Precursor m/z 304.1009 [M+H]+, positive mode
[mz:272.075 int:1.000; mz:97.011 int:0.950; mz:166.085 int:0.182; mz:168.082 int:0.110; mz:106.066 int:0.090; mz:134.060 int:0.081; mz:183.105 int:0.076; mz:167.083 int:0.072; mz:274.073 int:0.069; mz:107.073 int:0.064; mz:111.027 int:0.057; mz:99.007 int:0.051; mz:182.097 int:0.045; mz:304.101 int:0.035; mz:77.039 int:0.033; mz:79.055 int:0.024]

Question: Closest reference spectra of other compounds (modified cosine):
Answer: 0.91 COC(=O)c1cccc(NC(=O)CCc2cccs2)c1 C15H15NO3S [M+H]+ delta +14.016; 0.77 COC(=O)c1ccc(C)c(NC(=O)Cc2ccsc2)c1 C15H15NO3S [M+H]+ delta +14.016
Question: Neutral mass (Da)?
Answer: 303.0929
Question: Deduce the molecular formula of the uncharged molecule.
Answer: C16H17NO3S
Question: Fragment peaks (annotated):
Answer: 272.075 C15H14NO2S+; 166.085 C9H12NO2+; 134.060 C8H8NO+; 106.066 C7H8N+; 97.011 C5H5S+
Question: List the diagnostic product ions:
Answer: 77.039 = phenyl
Question: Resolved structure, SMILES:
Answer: COC(=O)c1ccc(C)c(NC(=O)CCc2cccs2)c1
Question: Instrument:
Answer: Bruker timsTOF Pro 2
Question: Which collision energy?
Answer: stepped 20/40/60 eV
Question: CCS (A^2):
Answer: 170.8
